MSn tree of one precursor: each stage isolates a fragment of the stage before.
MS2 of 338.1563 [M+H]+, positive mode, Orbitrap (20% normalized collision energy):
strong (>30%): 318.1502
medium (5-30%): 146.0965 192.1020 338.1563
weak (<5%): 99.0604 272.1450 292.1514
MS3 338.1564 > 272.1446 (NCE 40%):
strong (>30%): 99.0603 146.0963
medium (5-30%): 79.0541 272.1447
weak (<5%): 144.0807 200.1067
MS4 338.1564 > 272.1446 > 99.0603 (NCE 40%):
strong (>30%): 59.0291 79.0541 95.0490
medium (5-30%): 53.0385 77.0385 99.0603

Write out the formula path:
C18H22F2NO3+ -(CH3FO2)-> C17H19FNO+ -(C11H11NO)-> C6H8F+
Provide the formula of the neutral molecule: C18H21F2NO3
Candidate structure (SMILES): O=C(C1CCC(F)(F)CC1)N1CCC(C(=O)O)(c2ccccc2)C1
Best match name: 1-(4,4-difluorocyclohexanecarbonyl)-3-phenylpyrrolidine-3-carboxylic acid
